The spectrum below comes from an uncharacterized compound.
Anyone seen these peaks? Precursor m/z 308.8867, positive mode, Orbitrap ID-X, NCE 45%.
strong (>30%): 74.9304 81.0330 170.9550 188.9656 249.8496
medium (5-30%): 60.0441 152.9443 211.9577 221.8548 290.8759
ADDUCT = [M+H]+
FORMULA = C7H6Br2N2O2
CLASS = Organic acids and derivatives / Carboxylic acids and derivatives
SMILES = N1CC(O)n2c(cc(Br)c2Br)C1=O
NAME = 6,7-dibromo-4-hydroxy-1H,2H,3H,4H-pyrrolo[1,2-a]pyrazin-1-one
REPORTED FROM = Agelas dendromorpha, Agelas cervicornis
